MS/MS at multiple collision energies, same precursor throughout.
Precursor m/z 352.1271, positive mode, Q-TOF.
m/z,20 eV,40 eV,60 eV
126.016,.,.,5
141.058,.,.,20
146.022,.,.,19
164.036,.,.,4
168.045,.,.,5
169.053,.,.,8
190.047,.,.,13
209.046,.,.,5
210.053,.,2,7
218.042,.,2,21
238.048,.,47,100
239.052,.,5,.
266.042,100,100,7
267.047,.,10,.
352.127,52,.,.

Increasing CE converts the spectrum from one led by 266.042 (C13H7F3NO2+) to one led by 238.048 (C12H7F3NO+).
adduct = [M+H]+
fragments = 266.042 C13H7F3NO2+; 238.048 C12H7F3NO+; 146.022 C6H3F3N+
formula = C17H16F3N3O2
name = 1-(4-{[5-(trifluoromethyl)pyridin-2-yl]oxy}benzoyl)pyrrolidin-3-amine
smiles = NC1CCN(C(=O)c2ccc(Oc3ccc(C(F)(F)F)cn3)cc2)C1
